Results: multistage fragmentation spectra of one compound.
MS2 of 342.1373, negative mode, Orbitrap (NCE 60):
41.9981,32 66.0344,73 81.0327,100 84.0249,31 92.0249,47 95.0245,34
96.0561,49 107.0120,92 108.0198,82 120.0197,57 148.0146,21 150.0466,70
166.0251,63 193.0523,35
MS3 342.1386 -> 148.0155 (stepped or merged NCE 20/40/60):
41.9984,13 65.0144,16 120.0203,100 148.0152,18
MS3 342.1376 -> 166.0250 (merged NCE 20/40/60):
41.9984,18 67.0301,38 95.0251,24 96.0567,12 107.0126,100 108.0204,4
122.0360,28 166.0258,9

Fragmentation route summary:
C14H18F2N5O3- -(C8H16F2N2O)-> C6H2N3O2-
adduct: [M-H]-
formula: C14H19F2N5O3
smiles: O=C(Cn1cc(NC(=O)N2CCC(F)(F)C2)cn1)N1CCOCC1
